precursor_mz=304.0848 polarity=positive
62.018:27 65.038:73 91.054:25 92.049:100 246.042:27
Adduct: [M+H]+
Candidate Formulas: C15H14ClN3O2 (+0.2 ppm), C8H13F4N5OS (-0.6 ppm), C7H16Cl2FN7O (-0.7 ppm), C10H14ClF4N3O (+4.5 ppm), C13H13N5O2S (-4.9 ppm); 21 CHNOPSFCl formulas within 5 ppm
Formula: C15H14ClN3O2
Fragments: 246.042 C12H9ClN3O+; 92.049 C6H6N+; 91.054 C7H7+
Groups: amide, methoxy, benzene ring, pyrimidine, aryl chloride
Smiles: c1(C2CC2)cc(C(=O)Nc2cc(Cl)ccc2OC)ncn1
Instrument: Orbitrap ID-X
Collision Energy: NCE 60
